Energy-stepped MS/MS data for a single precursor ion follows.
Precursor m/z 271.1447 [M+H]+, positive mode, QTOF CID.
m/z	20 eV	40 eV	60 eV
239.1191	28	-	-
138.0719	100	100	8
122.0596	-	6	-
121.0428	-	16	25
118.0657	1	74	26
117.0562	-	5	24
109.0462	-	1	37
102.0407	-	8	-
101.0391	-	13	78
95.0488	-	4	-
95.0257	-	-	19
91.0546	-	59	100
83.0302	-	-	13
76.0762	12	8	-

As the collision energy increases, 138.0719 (C8H9FN+) gives way to 91.0546 (C7H7+) as the dominant ion.
- Which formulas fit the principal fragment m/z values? 239.1191 C12H16FN2O2+; 138.0719 C8H9FN+; 109.0462 C7H6F+; 101.0391 C8H5+; 91.0546 C7H7+; 76.0762 C3H10NO+
- Deduce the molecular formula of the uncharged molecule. C13H19FN2O3
- Putative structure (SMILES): COC(CNC(=O)NC(C)CO)c1ccc(F)cc1
